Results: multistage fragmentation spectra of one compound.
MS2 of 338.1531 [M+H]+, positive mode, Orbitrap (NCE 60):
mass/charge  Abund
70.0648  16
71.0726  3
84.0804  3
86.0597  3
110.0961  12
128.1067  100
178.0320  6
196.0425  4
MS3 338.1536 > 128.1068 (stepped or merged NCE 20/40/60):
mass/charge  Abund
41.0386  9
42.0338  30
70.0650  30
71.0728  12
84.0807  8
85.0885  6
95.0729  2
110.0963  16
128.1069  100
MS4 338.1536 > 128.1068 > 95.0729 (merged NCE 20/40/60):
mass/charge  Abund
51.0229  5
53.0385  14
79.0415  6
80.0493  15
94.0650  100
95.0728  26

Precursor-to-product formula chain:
C16H24N3O3S+ -(C9H10N2O2S)-> C7H14NO+ -(CH5O)-> C6H9N+
1. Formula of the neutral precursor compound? C16H23N3O3S
2. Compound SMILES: CC1CN(CC(=O)Nc2sc3c(c2C(N)=O)CCC3)CC(C)O1
